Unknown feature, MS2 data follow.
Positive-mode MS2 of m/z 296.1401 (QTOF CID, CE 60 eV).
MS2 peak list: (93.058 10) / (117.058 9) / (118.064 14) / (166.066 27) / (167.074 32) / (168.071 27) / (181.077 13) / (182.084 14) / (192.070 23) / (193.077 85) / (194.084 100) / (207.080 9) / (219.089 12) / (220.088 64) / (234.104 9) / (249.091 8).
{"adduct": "[M+H]+", "neutral_mass": "295.1321", "precursor_ion": "C17H18N3O2+", "fragments": "220.088 C14H10N3+, 194.084 C13H10N2+, 193.077 C13H9N2+", "formula": "C17H17N3O2", "rdbe": "11", "groups": "amide, methoxy, benzene ring, pyrazole", "smiles": "COC(C)C(=O)Nc1ccc(-n2ncc3ccccc32)cc1"}
